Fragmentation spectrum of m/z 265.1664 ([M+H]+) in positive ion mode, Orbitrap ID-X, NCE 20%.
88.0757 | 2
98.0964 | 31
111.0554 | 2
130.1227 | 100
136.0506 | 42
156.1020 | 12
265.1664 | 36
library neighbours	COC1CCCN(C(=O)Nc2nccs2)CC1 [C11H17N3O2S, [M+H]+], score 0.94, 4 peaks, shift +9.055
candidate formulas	C13H20N4O2 (+1.9 ppm), C10H21FN4O3 (-2.4 ppm), C13H28OS2 (+3.7 ppm), C11H25N2O3P (-4.4 ppm)
formula	C13H20N4O2
fragments	156.1020 C8H14NO2+; 136.0506 C6H6N3O+; 130.1227 C7H16NO+; 98.0964 C6H12N+
groups	methoxy, urea, piperidine
smiles	COC1(C)CCCN(C(=O)Nc2ccnnc2C)C1
